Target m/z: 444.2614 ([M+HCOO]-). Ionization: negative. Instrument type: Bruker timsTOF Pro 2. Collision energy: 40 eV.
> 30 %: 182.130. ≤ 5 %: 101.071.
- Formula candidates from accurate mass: C22H33N5O2 (-0.6 ppm), C19H39F2NO3S (+3.3 ppm), C19H34FN5O3 (-3.4 ppm), C15H38FN7S2 (+4.5 ppm), C17H39ClFN5S (+8.3 ppm); 32 CHNOPSFCl formulas within 10 ppm
- What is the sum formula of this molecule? C22H33N5O2
- Write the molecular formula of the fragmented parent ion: C23H34N5O4-
- Fragment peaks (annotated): 182.130 C9H16N3O-
- Annotated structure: CC(C)N1C(=O)NC2CN(C(=O)NC3CCCN(Cc4ccccc4)C3)CCC21
